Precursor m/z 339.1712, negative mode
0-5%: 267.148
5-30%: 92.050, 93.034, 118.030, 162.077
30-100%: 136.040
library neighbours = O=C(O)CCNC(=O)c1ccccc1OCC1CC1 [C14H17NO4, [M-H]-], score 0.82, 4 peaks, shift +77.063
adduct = [M-H]-
candidate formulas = C20H24N2O3 (-0.6 ppm), C11H26FN6O3P (-1.0 ppm), C19H29ClO3 (-6.0 ppm), C10H22F6N6 (-7.5 ppm), C16H28N4S2 (+8.6 ppm); 43 CHNOPSFCl formulas within 10 ppm
formula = C20H24N2O3
fragments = 267.148 C17H19N2O-, 136.040 C7H6NO2-, 118.030 C7H4NO-, 93.034 C6H5O-, 92.050 C6H6N-
smiles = CC(CCc1ccccc1)NC(=O)C(C)Oc1ccc(C(N)=O)cc1
name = 4-{1-[(4-phenylbutan-2-yl)carbamoyl]ethoxy}benzamide
instrument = Bruker timsTOF Pro 2
collision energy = stepped 20/40/60 eV
ccs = 185.6
